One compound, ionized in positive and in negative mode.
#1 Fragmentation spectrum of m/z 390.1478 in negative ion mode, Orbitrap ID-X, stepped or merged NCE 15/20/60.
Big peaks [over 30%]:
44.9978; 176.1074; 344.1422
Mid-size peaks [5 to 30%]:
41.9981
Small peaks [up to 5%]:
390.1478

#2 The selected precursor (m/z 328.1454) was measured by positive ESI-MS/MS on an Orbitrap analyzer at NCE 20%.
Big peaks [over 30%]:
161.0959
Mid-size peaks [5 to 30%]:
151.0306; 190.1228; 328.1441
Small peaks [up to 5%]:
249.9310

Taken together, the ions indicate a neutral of 345.1496 from 390.1478 as [M+HCOO]-, 345.1487 from 328.1454 as [M+H-H2O]+.
{"formula": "C20H24ClNO2", "fragments": "from the [M+HCOO]- precursor, 344.1422 C20H23ClNO2-, 176.1074 C11H14NO-, 41.9981 CNO-", "smiles": "CC(C)(C)c1ccc(C(=O)NCCC(O)c2cccc(Cl)c2)cc1"}
